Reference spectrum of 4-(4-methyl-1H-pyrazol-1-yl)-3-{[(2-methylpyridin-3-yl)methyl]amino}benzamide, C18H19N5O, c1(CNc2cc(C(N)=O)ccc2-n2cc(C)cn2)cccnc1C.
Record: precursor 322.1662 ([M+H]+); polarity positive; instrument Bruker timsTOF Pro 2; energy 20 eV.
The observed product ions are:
| m/z | rel. int. | ion |
|---|---|---|
| 106.0655 | 100 | C7H8N+ |
| 200.0821 | 10 | C11H10N3O+ |
| 216.1011 | 3 | C11H12N4O+ |
| 217.1087 | 16 | C11H13N4O+ |
| 279.1600 | 3 | C17H19N4+ |
| 305.1397 | 37 | C18H17N4O+ |
| 322.1666 | 50 | C18H20N5O+ |
